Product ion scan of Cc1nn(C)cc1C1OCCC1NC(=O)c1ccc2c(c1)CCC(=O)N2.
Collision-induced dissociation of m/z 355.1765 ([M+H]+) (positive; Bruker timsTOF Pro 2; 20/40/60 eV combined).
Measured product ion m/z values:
0-5%: 91.0552 [C7H7+] | 5-30%: 118.0659 [C8H8N+] 146.0611 [C9H8NO+] 164.1192 [C9H14N3+] 259.1090 [C14H15N2O3+] 355.1783 [C19H23N4O3+] | 30-100%: 174.0563 [C10H8NO2+]
